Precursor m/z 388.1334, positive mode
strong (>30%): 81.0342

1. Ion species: [M+H]+
2. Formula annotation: C19H21N3O4S
3. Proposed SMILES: COc1cccc(-c2nnc(SCC3CCOCO3)n2Cc2ccco2)c1
4. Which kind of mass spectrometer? Bruker timsTOF Pro 2
5. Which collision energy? 60 eV
6. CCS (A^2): 189.9
